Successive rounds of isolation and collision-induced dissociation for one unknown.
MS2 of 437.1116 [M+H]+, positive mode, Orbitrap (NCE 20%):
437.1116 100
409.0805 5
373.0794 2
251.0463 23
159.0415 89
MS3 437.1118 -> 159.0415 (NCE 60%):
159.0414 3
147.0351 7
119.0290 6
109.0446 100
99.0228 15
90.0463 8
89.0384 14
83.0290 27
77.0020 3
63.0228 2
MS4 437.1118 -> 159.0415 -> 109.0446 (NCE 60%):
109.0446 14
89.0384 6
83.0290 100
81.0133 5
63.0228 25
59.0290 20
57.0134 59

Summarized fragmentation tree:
C21H17F4N2O4+ -(C13H11FN2O4)-> C8H6F3+ -(CF2)-> C7H6F+
1. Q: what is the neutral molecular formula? C21H16F4N2O4
2. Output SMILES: CCOC(=O)c1nn(-c2ccc(F)cc2)c(=O)cc1OCc1cccc(C(F)(F)F)c1
